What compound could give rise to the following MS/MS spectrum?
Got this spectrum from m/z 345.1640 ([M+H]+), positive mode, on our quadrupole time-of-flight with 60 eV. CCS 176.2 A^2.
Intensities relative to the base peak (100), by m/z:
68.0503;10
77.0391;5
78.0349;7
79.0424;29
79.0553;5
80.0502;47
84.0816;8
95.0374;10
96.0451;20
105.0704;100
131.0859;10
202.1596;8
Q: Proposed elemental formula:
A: C19H24N2O2S
Q: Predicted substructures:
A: sulfonamide; benzene ring; pyridine; piperidine
Q: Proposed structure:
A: Cc1ccc(CCC2CCN(S(=O)(=O)c3cccnc3)CC2)cc1
